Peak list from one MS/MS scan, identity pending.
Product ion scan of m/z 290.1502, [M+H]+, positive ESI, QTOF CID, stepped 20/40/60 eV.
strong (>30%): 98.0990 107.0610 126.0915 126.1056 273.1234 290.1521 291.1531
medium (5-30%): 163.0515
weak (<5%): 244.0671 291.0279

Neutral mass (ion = [M+H]+): 290.1502 - 1.0073 = 289.1429 Da.
19 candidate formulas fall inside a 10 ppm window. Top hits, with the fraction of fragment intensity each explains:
C15H19N3O3 +1.0 ppm, 71%
C8H19N9OS -1.4 ppm, 71%
C12H20FN3O4 -3.0 ppm, 71%
Tie-break: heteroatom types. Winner C15H19N3O3 (+1.0 ppm, RDBE 8); runner-up C8H19N9OS needs more element kinds.
Reading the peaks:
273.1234 C15H17N2O3+, loss of ammonia (H3N)
163.0515 C8H7N2O2+, loss of C7H13NO
126.0915 C7H12NO+, loss of C8H8N2O2
107.0610 C6H7N2+, loss of C9H13NO3
Structural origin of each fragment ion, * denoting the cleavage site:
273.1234 *C1CCCC(C(=O)Nc2ccc3c(c2)OCC(=O)N3)C1
163.0515 *Nc1ccc2c(c1)OCC(=O)N2
126.0915 *C(=O)C1CCCC(N)C1
Record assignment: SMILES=NC1CCCC(C(=O)Nc2ccc3c(c2)OCC(=O)N3)C1; formula=C15H19N3O3
